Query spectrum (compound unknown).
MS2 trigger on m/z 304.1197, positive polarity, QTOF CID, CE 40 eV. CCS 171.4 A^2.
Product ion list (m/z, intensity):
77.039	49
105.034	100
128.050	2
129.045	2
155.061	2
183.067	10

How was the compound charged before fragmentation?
[M+H]+
Neutral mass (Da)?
303.1120
Marker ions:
105.034 = benzoyl; 77.039 = phenyl
Molecular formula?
C17H13N5O
What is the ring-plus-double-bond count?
14
Structure, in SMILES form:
O=C(NCc1nc2c3ccccc3ncn2n1)c1ccccc1
